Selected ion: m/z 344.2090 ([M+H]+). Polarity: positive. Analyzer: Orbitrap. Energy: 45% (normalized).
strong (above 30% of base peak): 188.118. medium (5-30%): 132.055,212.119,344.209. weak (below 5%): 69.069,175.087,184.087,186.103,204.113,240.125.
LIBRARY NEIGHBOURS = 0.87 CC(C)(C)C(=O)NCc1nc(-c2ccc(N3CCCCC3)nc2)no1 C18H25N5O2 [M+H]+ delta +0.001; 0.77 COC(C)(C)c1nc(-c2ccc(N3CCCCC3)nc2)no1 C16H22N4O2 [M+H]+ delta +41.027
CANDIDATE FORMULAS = C10H27ClFN9O (+1.8 ppm), C9H27FN9O2P (+2.3 ppm), C18H25N5O2 (+2.6 ppm), C17H30ClN3O2 (-2.7 ppm), C10H30ClN9S (-4.7 ppm); 14 CHNOPSFCl formulas within 5 ppm
FORMULA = C18H25N5O2
FRAGMENTS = 132.055 C7H6N3+
NAME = N-BUTYL-N-METHYL-3-[2-(PIPERIDIN-1-YL)PYRIDIN-4-YL]-1,2,4-OXADIAZOLE-5-CARBOXAMIDE
SMILES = CCCCN(C)C(=O)c1nc(-c2ccnc(N3CCCCC3)c2)no1
